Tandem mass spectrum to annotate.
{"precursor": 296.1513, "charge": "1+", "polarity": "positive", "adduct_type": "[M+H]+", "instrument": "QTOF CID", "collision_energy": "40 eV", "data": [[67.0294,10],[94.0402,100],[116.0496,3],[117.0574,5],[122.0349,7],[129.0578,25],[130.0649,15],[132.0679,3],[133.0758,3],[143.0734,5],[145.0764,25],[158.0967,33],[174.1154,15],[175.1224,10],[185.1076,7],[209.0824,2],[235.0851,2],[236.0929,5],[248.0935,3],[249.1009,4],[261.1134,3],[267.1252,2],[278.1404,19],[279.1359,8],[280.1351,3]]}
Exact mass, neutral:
295.1433
The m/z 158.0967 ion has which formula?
C11H12N+
Mass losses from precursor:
H2O (water) to 278.1404
Chemical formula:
C16H17N5O
Structural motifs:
amide, aniline nitrogen, benzene ring, indole
Structure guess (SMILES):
CCCn1ccc2cc(NC(=O)c3nccnc3N)ccc21
